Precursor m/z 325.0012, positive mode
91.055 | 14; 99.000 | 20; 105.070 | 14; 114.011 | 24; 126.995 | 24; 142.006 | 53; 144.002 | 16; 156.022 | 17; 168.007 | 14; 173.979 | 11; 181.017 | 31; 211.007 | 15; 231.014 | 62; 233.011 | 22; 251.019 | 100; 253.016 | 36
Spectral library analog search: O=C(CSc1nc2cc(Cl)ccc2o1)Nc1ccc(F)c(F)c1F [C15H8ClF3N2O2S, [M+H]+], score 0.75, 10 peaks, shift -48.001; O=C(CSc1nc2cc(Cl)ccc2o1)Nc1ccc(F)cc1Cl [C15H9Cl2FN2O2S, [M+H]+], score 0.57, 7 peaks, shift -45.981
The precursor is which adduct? [M+H]+
Determine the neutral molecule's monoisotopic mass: 323.9947
Q: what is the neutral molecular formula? C11H8ClF3N2O2S
Molecular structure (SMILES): C(=O)(CSc1nc2cc(Cl)ccc2o1)NCC(F)(F)F
Instrument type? Bruker timsTOF Pro 2
CE: 40 eV
CCS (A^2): 162.1
